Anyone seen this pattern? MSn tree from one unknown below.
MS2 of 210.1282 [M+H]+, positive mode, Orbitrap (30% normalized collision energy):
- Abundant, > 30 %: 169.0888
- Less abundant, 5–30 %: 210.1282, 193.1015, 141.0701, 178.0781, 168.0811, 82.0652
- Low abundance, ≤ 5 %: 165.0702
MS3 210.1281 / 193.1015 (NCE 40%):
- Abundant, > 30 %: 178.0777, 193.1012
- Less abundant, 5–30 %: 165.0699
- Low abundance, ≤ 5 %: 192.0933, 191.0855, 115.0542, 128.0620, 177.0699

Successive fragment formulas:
C15H16N+, minus H3N gives C15H13+
1. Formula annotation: C15H15N
2. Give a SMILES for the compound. c1ccc2cc(C34CNCC3C4)ccc2c1
3. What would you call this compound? Centanafadine
